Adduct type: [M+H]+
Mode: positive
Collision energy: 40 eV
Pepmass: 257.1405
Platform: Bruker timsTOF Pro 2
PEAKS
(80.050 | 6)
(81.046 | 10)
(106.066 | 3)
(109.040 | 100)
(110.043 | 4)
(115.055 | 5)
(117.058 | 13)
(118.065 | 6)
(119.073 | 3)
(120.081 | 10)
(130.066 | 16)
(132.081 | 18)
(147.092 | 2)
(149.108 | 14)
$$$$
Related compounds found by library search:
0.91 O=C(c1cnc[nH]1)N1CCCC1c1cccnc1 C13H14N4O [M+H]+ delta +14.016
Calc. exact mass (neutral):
256.1324
Candidate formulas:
C14H16N4O (+3.2 ppm), C13H21ClN2O (-4.0 ppm), C11H20N4OS (-10.0 ppm); 15 CHNOPSFCl formulas within 10 ppm
What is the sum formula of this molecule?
C14H16N4O
Formula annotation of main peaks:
132.081 C9H10N+; 130.066 C9H8N+; 109.040 C5H5N2O+
Key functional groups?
amide, pyridine, pyrrolidine, imidazole
Predicted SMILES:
N1(C(=O)c2c[nH]c(C)n2)CCCC1c1cccnc1
